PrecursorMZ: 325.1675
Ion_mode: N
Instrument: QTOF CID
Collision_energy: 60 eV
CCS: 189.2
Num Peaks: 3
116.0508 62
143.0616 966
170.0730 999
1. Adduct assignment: [M-H]-
2. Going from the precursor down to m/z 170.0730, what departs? C8H13NO2
3. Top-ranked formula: C18H22N4O2
4. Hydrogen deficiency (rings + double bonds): 10
5. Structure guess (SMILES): CC(NC(=O)Nc1cnc(-c2ccccc2)nc1)C1CCOCC1
